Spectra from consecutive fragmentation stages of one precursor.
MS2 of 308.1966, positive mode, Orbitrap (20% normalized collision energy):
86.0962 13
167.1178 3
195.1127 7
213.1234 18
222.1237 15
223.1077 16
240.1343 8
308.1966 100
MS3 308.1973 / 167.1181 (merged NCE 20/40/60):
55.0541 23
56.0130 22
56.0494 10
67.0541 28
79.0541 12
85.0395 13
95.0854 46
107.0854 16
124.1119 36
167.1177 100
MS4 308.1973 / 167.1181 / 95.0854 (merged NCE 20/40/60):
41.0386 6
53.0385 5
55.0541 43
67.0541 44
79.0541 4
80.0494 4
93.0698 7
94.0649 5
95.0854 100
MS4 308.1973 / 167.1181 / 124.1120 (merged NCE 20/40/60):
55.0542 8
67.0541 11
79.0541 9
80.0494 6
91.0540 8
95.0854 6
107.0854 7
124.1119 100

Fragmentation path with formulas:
C16H26N3O3+, minus C7H11NO2 gives C9H15N2O+, minus C2H4N2O gives C7H11+
C16H26N3O3+, minus C7H11NO2 gives C9H15N2O+, minus CHNO gives C8H14N+
Which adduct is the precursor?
[M+H]+
Candidate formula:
C16H25N3O3
Identify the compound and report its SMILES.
CC1CCCCC12NC(=O)N(CC(=O)NC1CCCC1)C2=O
Assigned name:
N-cyclopentyl-2-(6-methyl-2,4-dioxo-1,3-diazaspiro(4.5)decan-3-yl)acetamide
